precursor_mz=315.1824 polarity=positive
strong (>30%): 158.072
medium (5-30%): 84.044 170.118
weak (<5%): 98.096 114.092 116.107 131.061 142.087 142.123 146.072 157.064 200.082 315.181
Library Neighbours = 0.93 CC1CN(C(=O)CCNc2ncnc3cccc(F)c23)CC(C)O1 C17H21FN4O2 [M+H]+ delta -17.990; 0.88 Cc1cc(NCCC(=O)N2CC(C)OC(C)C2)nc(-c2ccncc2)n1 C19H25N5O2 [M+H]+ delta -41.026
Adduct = [M+H]+
Candidate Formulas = C10H22N10S (+0.5 ppm), C14H23FN4O3 (-0.9 ppm), C8H24FN8O2P (+2.3 ppm), C17H22N4O2 (+2.7 ppm), C12H22F4N4O (+6.8 ppm); 27 CHNOPSFCl formulas within 10 ppm
Formula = C17H22N4O2
Groups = amide, benzene ring, morpholine, pyrimidine
Smiles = CC1CN(C(=O)CCNc2ncnc3ccccc23)CC(C)O1
Instrument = Bruker timsTOF Pro 2
Collision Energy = 40 eV
Ccs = 181.0
